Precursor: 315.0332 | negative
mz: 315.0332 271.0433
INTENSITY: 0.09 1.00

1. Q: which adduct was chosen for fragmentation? [M-H]-
2. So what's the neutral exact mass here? 316.0415
3. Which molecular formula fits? C16H10ClFN2O2
4. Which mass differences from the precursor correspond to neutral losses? CO2 (carbon dioxide) to 271.0433
5. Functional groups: carboxylic acid, aniline nitrogen, benzene ring, pyridine, aryl fluoride, aryl chloride
6. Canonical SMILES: O=C(O)c1cc(Nc2ccc(F)cc2)c2cccc(Cl)c2n1
7. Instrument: Orbitrap ID-X
8. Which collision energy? NCE 20
